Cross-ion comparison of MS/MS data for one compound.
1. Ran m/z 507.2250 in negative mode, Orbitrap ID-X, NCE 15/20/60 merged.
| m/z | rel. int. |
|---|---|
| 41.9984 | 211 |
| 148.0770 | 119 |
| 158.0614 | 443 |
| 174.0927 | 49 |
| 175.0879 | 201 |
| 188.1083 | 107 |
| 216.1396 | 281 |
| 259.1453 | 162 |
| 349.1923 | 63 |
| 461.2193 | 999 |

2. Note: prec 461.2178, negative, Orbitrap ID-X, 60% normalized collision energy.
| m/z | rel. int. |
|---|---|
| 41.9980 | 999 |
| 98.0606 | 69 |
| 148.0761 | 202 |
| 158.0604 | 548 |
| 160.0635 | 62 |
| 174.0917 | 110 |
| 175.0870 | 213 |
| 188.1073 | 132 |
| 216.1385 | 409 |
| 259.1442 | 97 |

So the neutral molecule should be 462.2268 from 507.2250 as [M+HCOO]-, 462.2251 from 461.2178 as [M-H]-.
- Proposed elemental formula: C26H30N4O4
- Fragment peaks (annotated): from the [M-H]- precursor, 216.1385 C14H18NO-, 175.0870 C10H11N2O-, 158.0604 C10H8NO-, 148.0761 C9H10NO-, 41.9980 CNO-
- Can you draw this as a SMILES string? c1c(C)cc(C)cc1C(=O)N1CCCC(C(=O)NCc2cccc(C3(C)NC(=O)NC3=O)c2)C1
